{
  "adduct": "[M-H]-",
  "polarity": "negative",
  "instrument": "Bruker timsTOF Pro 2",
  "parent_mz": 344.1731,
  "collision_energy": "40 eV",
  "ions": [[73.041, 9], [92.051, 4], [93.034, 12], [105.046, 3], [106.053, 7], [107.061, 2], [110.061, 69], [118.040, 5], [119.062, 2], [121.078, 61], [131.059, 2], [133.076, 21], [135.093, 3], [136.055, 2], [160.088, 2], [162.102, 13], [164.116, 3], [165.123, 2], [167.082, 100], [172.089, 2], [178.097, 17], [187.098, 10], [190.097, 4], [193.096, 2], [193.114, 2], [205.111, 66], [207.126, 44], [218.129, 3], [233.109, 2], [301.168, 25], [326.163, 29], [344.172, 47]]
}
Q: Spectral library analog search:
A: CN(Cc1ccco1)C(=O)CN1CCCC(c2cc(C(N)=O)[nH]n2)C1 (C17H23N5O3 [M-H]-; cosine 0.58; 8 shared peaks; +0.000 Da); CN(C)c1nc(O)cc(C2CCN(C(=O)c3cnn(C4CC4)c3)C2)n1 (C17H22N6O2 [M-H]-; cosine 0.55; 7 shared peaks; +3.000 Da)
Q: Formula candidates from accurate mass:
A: C17H23N5O3 (+0.8 ppm), C10H29ClN7O2P (-1.5 ppm), C16H28ClN3O3 (-4.5 ppm), C12H23F4N5O2 (+4.6 ppm); 37 CHNOPSFCl formulas within 10 ppm
Q: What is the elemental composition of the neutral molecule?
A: C17H23N5O3
Q: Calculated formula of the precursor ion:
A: C17H22N5O3-
Q: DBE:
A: 9
Q: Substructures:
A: amide, tertiary amine, piperidine, furan, pyrazole
Q: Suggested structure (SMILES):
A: CC(NC(=O)CN1CCCC(c2cc(C(N)=O)[nH]n2)C1)c1ccco1
Q: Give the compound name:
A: 3-[1-({[1-(furan-2-yl)ethyl]carbamoyl}methyl)piperidin-3-yl]-1H-pyrazole-5-carboxamide
